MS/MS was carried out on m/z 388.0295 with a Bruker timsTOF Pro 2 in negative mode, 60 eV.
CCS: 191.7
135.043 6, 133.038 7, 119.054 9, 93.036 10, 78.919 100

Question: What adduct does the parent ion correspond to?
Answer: [M-H]-
Question: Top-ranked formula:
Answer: C17H16BrN3O3
Question: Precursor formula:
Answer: C17H15BrN3O3-
Question: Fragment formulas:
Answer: 135.043 C8H7O2-; 93.036 C6H5O-; 78.919 Br-
Question: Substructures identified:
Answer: amide, phenol, benzene ring, pyridine, piperazine, aryl bromide
Question: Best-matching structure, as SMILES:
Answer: O=C(c1cccc(O)c1)N1CCN(C(=O)c2cncc(Br)c2)CC1
